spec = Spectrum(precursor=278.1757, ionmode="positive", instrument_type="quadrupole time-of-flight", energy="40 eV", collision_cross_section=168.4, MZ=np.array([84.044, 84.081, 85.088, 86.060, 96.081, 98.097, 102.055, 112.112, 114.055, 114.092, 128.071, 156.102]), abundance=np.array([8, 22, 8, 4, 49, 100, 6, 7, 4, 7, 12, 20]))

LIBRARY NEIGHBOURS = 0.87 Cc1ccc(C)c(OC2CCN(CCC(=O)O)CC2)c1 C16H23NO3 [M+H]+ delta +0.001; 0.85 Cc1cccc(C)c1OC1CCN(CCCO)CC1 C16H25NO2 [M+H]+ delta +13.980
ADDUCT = [M+H]+
NEUTRAL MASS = 277.1678
CANDIDATE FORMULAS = C13H24FNO4 (-1.9 ppm), C16H23NO3 (+2.3 ppm), C14H20FN5 (-6.7 ppm), C13H27NO3S (-9.9 ppm); 9 CHNOPSFCl formulas within 10 ppm
FORMULA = C16H23NO3
FRAGMENTS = 156.102 C8H14NO2+; 128.071 C6H10NO2+; 114.092 C6H12NO+; 98.097 C6H12N+; 96.081 C6H10N+; 85.088 C5H11N+; 84.081 C5H10N+; 84.044 C4H6NO+
DIAGNOSTIC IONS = 84.081 = tetrahydropyridinium (piperidine type)
RDBE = 6
SMILES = Cc1cccc(C)c1OC1CCN(CCC(=O)O)CC1
